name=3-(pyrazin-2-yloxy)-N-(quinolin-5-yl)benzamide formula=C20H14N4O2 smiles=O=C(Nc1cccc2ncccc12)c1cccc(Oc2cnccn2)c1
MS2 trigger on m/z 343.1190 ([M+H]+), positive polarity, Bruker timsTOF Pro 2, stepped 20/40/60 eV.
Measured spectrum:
peak_mz & int & annotation \\
343.120 & 100 & C20H15N4O2+ \\
171.056 & 45 & C10H7N2O+ \\
199.051 & 42 & C11H7N2O2+ \\
116.050 & 8 &  \\
146.061 & 7 &  \\
144.069 & 6 & C9H8N2+ \\
143.061 & 6 & C9H7N2+ \\
117.056 & 5 &  \\
89.039 & 3 & C7H5+ \\
142.053 & 2 & C9H6N2+ \\
